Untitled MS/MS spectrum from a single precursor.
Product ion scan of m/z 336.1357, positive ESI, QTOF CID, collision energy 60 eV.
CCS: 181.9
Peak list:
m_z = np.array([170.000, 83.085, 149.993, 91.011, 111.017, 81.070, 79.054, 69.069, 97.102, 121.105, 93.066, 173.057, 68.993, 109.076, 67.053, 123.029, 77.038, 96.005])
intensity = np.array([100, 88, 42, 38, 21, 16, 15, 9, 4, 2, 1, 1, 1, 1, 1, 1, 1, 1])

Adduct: [M+H]+
Formula: C14H20F3N3OS
Smiles: CC(C)(C)C1CCC(C(=O)Nc2nnc(C(F)(F)F)s2)CC1
